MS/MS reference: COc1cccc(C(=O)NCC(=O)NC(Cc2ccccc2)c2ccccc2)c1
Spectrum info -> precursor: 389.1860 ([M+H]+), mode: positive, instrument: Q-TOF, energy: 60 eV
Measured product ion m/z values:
S (over 30%): 103.0548	135.0441	165.0702	166.0769
M (5 to 30%): 77.0380	107.0484	179.0885	181.1002
Collision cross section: 206.8
